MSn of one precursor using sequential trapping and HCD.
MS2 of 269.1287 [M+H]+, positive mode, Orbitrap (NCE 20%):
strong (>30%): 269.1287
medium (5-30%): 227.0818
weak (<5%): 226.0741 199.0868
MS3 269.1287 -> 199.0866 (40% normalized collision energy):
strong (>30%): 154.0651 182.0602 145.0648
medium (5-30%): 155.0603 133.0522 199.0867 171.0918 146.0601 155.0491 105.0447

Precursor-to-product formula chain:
C16H17N2O2+ -(C4H6O)-> C12H11N2O+
FORMULA: C16H16N2O2
SMILES: CC(C)Oc1ccccc1-c1cnc2c(c1)CC(=O)N2
